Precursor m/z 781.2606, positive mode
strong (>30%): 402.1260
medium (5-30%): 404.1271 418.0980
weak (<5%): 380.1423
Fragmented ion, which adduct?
[2M+Na]+
Formula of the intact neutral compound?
C21H21N3O2S
Instrument:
Bruker timsTOF Pro 2
CE:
stepped 20/40/60 eV
CCS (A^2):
284.0
